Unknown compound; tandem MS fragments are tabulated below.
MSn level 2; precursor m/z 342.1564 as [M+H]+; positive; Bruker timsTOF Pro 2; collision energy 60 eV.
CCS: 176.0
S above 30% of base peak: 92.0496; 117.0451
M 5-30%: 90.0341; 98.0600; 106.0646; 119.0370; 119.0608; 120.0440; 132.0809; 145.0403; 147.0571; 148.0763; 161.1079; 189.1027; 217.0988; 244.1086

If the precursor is [M+H]+, then M = 342.1564 - 1.0073 = 341.1491 Da.
The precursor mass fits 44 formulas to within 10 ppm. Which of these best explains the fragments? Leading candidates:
C17H19N5O3 +1.0 ppm, 100%
C12H20ClN9O +3.5 ppm, 100%
C11H20N9O2P +4.0 ppm, 100%
C15H18F3N5O +8.1 ppm, 100%
Tie-break: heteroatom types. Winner C17H19N5O3 (+1.0 ppm, RDBE 11); runner-up C12H20ClN9O needs more element kinds.
Diagnostic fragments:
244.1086 C13H14N3O2+, loss of C4H6N2O
147.0571 C8H7N2O+, loss of C9H13N3O2
145.0403 C8H5N2O+, loss of C9H15N3O2
120.0440 C7H6NO+, loss of C10H14N4O2
119.0608 C7H7N2+, loss of C10H13N3O3
117.0451 C7H5N2+, loss of C10H15N3O3
92.0496 C6H6N+, loss of C11H14N4O3
Bond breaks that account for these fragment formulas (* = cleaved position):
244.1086 *C1(O)CCCN(C(=O)c2ccc3cncn3c2)C1
147.0571 *C(=O)c1ccc2cncn2c1
145.0403 *C(=O)c1ccc2cncn2c1
119.0608 *c1ccc2cncn2c1
So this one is 1-{imidazo[1,5-a]pyridine-6-carbonyl}-3-[(3-methyl-1,2,4-oxadiazol-5-yl)methyl]piperidin-3-ol, C17H19N5O3, with SMILES Cc1noc(CC2(O)CCCN(C(=O)c3ccc4cncn4c3)C2)n1.
Closely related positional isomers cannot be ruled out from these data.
